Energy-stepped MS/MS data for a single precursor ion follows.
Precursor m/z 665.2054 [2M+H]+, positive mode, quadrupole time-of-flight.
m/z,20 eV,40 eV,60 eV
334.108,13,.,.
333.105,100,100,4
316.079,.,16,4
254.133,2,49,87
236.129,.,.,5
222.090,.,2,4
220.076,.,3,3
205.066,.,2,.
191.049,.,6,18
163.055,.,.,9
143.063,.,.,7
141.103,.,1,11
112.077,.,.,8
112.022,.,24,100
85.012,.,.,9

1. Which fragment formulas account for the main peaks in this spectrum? 254.133 C12H20N3OS+, 141.103 C7H13N2O+, 112.022 C5H6NS+
2. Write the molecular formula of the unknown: C12H20N4O3S2
3. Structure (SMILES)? c1nc(C)c(CN(C)C(=O)C2CCN(S(N)(=O)=O)CC2)s1
